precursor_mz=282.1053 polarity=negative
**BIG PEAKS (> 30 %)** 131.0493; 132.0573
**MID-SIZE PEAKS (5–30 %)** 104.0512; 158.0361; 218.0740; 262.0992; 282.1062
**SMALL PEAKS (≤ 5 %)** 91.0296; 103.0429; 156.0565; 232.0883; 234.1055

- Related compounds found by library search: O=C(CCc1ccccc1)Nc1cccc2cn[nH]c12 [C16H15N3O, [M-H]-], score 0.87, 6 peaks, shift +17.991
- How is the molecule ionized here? [M-H]-
- What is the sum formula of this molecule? C16H14FN3O
- In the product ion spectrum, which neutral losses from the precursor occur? FH (hydrogen fluoride) to 262.0992
- Tentative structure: c12[nH]ncc1cccc2NC(=O)CCc1ccccc1F
- Which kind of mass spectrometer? Bruker timsTOF Pro 2
- Collision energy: 40 eV
- Collision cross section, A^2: 167.0
